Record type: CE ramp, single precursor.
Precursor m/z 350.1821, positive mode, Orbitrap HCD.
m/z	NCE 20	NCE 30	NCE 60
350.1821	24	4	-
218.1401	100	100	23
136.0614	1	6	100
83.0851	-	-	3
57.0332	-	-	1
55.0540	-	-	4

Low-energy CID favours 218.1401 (C11H16N5+), whereas high-energy CID favours 136.0614 (C5H6N5+).
Adduct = [M+H]+
Formula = C16H23N5O4
Smiles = OCC1OC(n2cnc3c(NC4CCCCC4)ncnc32)C(O)C1O
Name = N6-Cyclohexyladenosine
